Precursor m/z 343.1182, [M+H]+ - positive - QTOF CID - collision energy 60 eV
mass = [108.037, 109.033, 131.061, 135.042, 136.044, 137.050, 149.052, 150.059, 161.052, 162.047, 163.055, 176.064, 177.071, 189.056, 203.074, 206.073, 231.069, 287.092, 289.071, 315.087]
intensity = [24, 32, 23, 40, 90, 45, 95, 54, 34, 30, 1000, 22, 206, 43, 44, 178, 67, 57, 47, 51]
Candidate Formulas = C15H14F4N4O (+1.6 ppm), C14H25Cl2FN2S (+2.8 ppm), C14H20Cl2N6 (-5.0 ppm), C16H10N10 (+5.7 ppm); 81 CHNOPSFCl formulas within 10 ppm
Formula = C15H14F4N4O
Neutral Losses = C2H4 (ethylene) to 315.087
Smiles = O=C(c1ccc(-n2cncn2)c(F)c1)N(CC(F)(F)F)C1CCC1
